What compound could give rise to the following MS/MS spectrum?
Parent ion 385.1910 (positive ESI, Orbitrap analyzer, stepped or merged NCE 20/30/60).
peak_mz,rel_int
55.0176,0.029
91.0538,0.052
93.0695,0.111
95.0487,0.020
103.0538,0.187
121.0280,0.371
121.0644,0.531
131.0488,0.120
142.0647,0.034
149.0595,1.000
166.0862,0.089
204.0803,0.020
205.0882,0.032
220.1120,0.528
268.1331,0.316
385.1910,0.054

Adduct [M+H]+ -> M = 385.1910 - 1.0073 = 384.1837 Da
The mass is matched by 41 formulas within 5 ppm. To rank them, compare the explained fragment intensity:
C25H24N2O2 -0.1 ppm, 100%
C22H25FN2O3 -3.1 ppm, 100%
C15H22F2N8O2 +0.9 ppm, 99%
Coverage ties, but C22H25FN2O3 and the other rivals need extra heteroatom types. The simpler C25H24N2O2 is right (-0.1 ppm; RDBE 15).
Product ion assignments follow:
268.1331 C17H18NO2+, loss of C8H7N
220.1120 C16H14N+, loss of C9H11NO2
166.0862 C9H12NO2+, loss of C16H13N
149.0595 C9H9O2+, loss of C16H16N2
131.0488 C9H7O+, loss of C16H18N2O
121.0644 C8H9O+, loss of C17H16N2O
121.0280 C7H5O2+, loss of C18H20N2
103.0538 C8H7+, loss of C17H18N2O2
93.0695 C7H9+, loss of C18H16N2O2
These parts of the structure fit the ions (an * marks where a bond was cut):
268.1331 *C(CNC(=O)c1ccccc1OCC)c1ccccc1
220.1120 *CC(c1ccccc1)c1c[nH]c2ccccc12
166.0862 *NC(=O)c1ccccc1OCC
149.0595 *C(=O)c1ccccc1OCC
Identified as 2-ethoxy-N-[2-(1H-indol-3-yl)-2-phenylethyl]benzamide (C25H24N2O2); SMILES: CCOc1ccccc1C(=O)NCC(c1ccccc1)c1c[nH]c2ccccc12
